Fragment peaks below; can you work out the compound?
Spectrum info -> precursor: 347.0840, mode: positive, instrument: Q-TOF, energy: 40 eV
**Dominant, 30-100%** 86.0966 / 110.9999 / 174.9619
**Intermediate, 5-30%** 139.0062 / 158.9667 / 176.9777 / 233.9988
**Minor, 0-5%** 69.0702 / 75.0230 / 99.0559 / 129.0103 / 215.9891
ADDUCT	[M+H]+
NEUTRAL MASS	346.0754
FORMULA	C14H19ClN2O4S
SMILES	CC1(C)CC1NC(=O)C(CO)NS(=O)(=O)c1ccc(Cl)cc1
NAME	2-(4-chlorobenzenesulfonamido)-N-[(1S)-2,2-dimethylcyclopropyl]-3-hydroxypropanamide
